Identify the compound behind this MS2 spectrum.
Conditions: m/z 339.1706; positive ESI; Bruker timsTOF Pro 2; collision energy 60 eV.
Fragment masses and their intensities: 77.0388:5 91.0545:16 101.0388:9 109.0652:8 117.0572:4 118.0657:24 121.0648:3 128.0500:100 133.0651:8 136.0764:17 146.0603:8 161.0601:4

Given [M+H]+, one obtains M = 339.1706 - 1.0073 = 338.1633 Da.
Mass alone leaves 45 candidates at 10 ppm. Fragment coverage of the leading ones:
C20H22N2O3 +0.8 ppm, 100%
C17H23FN2O4 -2.5 ppm, 100%
C15H23ClN6O +3.4 ppm, 100%
C14H23N6O2P +3.9 ppm, 100%
C13H19FN8O2 +5.4 ppm, 100%
C20H22N2O3 and C17H23FN2O4 tie on the fragments. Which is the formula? C20H22N2O3 (+0.8 ppm, RDBE 11).
Fragment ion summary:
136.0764 C8H10NO+, loss of C12H13NO2
133.0651 C9H9O+, loss of C11H14N2O2
128.0500 C9H6N+, loss of C11H17NO3
118.0657 C8H8N+, loss of C12H15NO3
109.0652 C7H9O+, loss of C13H14N2O2
101.0388 C8H5+, loss of C12H18N2O3
91.0545 C7H7+, loss of C13H16N2O3; benzyl/tropylium
Candidate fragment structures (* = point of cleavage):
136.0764 *NC(*)c1ccc(OC)cc1
133.0651 *CC(*)c1ccc(OC)cc1
118.0657 *N1CCc2ccccc21
109.0652 *c1ccc(OC)cc1
What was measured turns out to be COc1ccc(C(CC(=O)N2CCc3ccccc32)NC(C)=O)cc1, i.e. C20H22N2O3.
Configuration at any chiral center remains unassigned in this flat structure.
